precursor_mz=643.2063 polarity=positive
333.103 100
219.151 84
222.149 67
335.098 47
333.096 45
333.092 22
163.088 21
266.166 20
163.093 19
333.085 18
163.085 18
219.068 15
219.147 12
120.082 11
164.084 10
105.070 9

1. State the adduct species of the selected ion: [2M+Na]+
2. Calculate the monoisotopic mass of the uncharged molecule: 310.1084
3. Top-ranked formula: C15H19ClN2O3
4. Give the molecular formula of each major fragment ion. 163.085 C7H12N2NaO+; 120.082 C8H10N+
5. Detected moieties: carboxylic acid; amide; aniline nitrogen; benzene ring; piperazine; aryl chloride
6. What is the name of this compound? 5-[4-(2-chlorophenyl)piperazin-1-yl]-5-oxopentanoic acid
7. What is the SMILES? C(CCC(=O)O)C(=O)N1CCN(c2ccccc2Cl)CC1
8. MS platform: Bruker timsTOF Pro 2
9. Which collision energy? 40 eV
10. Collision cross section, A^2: 254.1
